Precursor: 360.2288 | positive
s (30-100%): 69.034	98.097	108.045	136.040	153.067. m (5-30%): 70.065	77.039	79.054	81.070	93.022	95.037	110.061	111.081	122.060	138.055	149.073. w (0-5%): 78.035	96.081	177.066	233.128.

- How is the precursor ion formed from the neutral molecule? [M+H]+
- Composition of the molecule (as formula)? C20H29N3O3
- Annotate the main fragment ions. 153.067 C7H9N2O2+, 138.055 C7H8NO2+, 136.040 C7H6NO2+, 110.061 C6H8NO+, 108.045 C6H6NO+, 98.097 C6H12N+, 81.070 C6H9+, 69.034 C4H5O+
- Translate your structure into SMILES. CCC1(C)CC1C(=O)N1CC(NC(=O)c2cncc(OC)c2)CCC1C
- Instrument: Bruker timsTOF Pro 2
- Energy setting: 60 eV
- CCS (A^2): 191.9
